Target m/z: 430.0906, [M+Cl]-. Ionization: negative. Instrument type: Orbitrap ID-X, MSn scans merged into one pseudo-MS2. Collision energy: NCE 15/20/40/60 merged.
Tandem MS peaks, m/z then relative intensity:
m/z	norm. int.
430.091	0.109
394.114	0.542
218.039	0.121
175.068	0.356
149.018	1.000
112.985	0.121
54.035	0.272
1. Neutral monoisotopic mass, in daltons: 395.1216
2. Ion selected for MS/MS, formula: C20H18ClFN5OS-
3. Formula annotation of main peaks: 394.114 C20H17FN5OS-; 175.068 C10H8FN2-; 149.018 C7H5N2S-
4. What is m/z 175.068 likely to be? C10H8FN2-
5. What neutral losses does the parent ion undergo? ClH (hydrogen chloride) to 394.114
6. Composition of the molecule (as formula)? C20H18FN5OS
7. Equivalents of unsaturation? 14
8. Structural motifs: amide, benzene ring, thiophene, pyrazole, aryl fluoride
9. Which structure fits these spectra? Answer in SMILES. Cn1nc(-c2ccc(F)cc2)cc1C(=O)NCCn1ccc(-c2ccsc2)n1
